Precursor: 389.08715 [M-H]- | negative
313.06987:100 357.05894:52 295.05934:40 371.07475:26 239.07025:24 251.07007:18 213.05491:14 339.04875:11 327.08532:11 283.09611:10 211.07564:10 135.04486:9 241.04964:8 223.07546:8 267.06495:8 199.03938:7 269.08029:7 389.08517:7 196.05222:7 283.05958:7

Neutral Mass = 390.0951
Formula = C19H18O9
Neutral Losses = CH4O (methanol) to 357.05894
Smiles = COCc1c(O)c(C(=O)O)c(C)c2c1OC(=O)c1c(C)cc(O)c(CO)c1O2
Instrument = Orbitrap ID-X
Collision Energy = merged NCE 20/30/60
